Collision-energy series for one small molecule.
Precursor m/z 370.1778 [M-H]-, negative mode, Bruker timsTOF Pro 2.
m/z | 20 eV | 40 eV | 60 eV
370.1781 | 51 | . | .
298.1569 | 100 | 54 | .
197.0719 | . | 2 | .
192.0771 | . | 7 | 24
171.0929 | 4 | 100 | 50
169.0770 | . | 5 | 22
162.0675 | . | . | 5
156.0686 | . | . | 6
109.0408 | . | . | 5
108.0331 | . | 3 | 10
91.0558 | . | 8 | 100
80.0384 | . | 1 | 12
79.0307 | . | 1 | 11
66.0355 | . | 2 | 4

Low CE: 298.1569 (C17H20N3O2-) most intense. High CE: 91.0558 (C7H7-) most intense.
Key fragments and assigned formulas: 298.1569 C17H20N3O2-; 192.0771 C9H10N3O2-; 171.0929 C11H11N2-; 169.0770 C11H9N2-; 108.0331 C5H4N2O-; 91.0558 C7H7-; 80.0384 C4H4N2-; 79.0307 C4H3N2-. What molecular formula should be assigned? C20H25N3O4. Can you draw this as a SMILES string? Cc1c(C(=O)N(CCC(=O)O)C2CCOCC2)cnn1Cc1ccccc1. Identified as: 3-[1-(1-benzyl-5-methyl-1H-pyrazol-4-yl)-N-(oxan-4-yl)formamido]propanoic acid.
